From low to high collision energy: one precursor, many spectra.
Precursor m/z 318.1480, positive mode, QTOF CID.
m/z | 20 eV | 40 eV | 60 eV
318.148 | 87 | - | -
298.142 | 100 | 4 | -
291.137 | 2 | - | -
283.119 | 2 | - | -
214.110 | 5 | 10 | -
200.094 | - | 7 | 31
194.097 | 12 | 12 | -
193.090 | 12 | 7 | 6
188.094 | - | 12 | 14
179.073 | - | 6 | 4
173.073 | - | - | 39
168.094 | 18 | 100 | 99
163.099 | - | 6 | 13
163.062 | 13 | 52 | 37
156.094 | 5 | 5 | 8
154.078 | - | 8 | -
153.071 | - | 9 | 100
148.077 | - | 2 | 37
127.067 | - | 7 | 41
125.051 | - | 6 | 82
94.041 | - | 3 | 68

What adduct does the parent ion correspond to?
[M+H]+
Deduce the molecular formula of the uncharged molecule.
C14H16FN7O
Compound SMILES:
CCc1ncnc(N(C)Cc2nnc3c(=O)n(C)ccn23)c1F
